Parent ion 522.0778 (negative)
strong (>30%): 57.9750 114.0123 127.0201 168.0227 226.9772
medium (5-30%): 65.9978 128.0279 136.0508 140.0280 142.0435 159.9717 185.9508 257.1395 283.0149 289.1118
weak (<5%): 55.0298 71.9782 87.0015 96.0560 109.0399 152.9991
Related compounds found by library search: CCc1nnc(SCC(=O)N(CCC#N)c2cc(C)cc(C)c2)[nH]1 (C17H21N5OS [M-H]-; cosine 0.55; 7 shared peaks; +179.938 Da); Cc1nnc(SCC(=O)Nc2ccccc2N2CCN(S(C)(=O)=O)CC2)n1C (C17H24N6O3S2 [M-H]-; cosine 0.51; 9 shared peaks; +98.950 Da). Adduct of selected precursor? [M+HCOO]-. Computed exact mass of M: 477.0793. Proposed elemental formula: C21H21Cl2N5O2S. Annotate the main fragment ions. 168.0227 C8H7ClNO-, 142.0435 C7H9ClN-, 128.0279 C6H7ClN-, 57.9750 CNS-. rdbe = 13. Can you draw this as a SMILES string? c1(NC(=O)Cc2nnc(SCC(=O)NC(C)c3ccccc3)n2C)ccc(Cl)c(Cl)c1. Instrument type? Orbitrap ID-X. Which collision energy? 60% (normalized).
